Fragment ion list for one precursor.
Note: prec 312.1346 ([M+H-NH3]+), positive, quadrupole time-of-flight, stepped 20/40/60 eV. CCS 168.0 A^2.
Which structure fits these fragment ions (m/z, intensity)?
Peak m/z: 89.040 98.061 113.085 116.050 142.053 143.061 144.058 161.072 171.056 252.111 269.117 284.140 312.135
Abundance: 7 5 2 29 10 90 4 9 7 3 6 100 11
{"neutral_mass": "328.1535", "precursor_ion": "C17H18N3O3+", "fragments": "284.140 C16H18N3O2+; 161.072 C9H9N2O+; 143.061 C9H7N2+; 142.053 C9H6N2+; 89.040 C7H5+", "neutral_losses": "CO (carbon monoxide) to 284.140", "formula": "C17H20N4O3", "rdbe": "10", "groups": "amide, methoxy, pyridine, pyrrolidine", "smiles": "COCC1(C(N)=O)CCCN1C(=O)c1cc(-n2cccc2)ccn1"}
